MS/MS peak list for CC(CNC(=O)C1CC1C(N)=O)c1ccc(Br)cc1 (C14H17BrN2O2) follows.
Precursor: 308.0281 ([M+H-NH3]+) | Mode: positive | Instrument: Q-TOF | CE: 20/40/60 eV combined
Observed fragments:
89.0388 = 11; 90.0464 = 26; 91.0538 = 8 [C7H7+]; 94.0289 = 8 [C5H4NO+]; 95.0132 = 3 [C5H3O2+]; 112.0394 = 24 [C5H6NO2+]; 115.0546 = 6 [C9H7+]; 117.0702 = 50 [C9H9+]; 118.0777 = 35 [C9H10+]; 124.0400 = 4 [C6H6NO2+]; 152.0711 = 26 [C8H10NO2+]; 168.9654 = 100 [C7H6Br+]; 196.9966 = 27 [C9H10Br+]; 308.0283 = 14 [C14H15BrNO2+]
Collision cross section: 161.5
